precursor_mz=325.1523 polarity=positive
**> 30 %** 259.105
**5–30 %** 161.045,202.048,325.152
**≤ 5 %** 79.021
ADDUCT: [M+Na]+
FORMULA: C17H22N2O3
SMILES: COc1cn(CC(=O)NCC2CC3C=CC2C3)c(C)cc1=O
INSTRUMENT: Orbitrap ID-X
COLLISION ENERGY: 30% (normalized)
